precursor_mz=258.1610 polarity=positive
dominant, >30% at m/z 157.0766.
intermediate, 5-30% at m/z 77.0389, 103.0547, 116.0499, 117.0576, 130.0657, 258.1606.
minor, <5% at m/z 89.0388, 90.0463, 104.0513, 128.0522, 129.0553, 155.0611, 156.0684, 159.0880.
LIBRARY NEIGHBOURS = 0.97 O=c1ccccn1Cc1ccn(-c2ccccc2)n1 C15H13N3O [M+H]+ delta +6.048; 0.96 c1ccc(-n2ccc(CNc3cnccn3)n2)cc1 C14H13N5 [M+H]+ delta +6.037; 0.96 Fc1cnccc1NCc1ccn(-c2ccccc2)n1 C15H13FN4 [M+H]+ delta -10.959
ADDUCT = [M+H]+
NEUTRAL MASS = 257.1528
FORMULA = C15H19N3O
FRAGMENTS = 157.0766 C10H9N2+, 156.0684 C10H8N2+, 77.0389 C6H5+
DIAGNOSTIC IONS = 77.0389 = phenyl
SMILES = C(c1ccn(-c2ccccc2)n1)N1CCC(OC)C1
INSTRUMENT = Bruker timsTOF Pro 2
COLLISION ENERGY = stepped 20/40/60 eV
CCS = 161.9
